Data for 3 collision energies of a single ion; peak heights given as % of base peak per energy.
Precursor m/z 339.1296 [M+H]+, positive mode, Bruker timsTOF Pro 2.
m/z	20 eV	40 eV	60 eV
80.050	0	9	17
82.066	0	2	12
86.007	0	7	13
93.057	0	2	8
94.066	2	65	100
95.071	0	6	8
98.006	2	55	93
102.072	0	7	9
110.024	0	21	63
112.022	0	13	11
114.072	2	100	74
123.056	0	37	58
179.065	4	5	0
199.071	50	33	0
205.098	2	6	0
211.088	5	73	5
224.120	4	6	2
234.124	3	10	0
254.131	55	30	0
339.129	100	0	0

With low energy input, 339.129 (C15H20FN4O2S+) is the prominent product ion; with high energy input, 94.066 (C6H8N+) is.
Chemical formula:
C15H19FN4O2S
Structural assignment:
Cc1cc(C(=O)N(C)CC2CC(F)CN2Cc2nccs2)no1
